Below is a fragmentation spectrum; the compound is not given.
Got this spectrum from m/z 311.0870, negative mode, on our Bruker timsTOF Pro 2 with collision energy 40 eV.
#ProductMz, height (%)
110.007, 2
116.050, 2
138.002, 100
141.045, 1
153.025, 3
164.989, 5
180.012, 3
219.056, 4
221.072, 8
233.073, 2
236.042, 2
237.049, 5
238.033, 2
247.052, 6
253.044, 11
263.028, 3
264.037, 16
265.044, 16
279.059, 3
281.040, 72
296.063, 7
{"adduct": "[M-H]-", "formula": "C17H16N2O2S", "smiles": "COc1cc(SC)ccc1NC(=O)c1cccc2cc[nH]c12"}
